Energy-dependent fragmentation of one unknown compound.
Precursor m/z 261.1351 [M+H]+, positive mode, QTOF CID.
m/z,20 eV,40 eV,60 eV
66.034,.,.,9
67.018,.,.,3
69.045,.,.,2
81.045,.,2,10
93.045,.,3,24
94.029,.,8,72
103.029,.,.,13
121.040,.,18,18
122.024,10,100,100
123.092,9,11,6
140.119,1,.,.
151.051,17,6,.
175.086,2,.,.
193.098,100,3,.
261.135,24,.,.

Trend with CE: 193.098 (C10H13N2O2+) dominant early, 122.024 (C6H4NO2+) dominant late.
Molecular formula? C13H16N4O2
Best-matching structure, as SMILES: CC(CNC(=O)c1cccnc1O)Cn1cccn1
